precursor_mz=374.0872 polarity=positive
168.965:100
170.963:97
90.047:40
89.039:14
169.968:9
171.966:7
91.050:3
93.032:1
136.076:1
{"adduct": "[M+H]+", "neutral_mass": "373.0790", "formula": "C18H20BrN3O", "precursor_ion": "C18H21BrN3O+", "fragments": "168.965 C7H6Br+, 90.047 C7H6+, 89.039 C7H5+", "smiles": "O=C(C1CC=CC1)N(CCn1ccnc1)Cc1ccccc1Br", "instrument": "Bruker timsTOF Pro 2", "collision_energy": "60 eV", "ccs": "176.3"}
